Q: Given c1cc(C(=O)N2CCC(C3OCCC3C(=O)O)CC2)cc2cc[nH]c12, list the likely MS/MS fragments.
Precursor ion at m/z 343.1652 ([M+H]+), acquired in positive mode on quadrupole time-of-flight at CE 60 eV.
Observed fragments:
High [above 30% of base peak]	116.050 [C8H6N+], 144.045 [C9H6NO+]
Mid [5-30%]	89.039 [C7H5+]
